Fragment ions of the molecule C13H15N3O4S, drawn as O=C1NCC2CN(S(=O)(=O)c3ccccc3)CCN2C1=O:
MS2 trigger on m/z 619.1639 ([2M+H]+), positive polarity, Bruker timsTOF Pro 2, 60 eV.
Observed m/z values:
strong (>30%): 282.090
medium (5-30%): 85.041 111.058 126.067
weak (<5%): 146.962
Collision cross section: 288.0
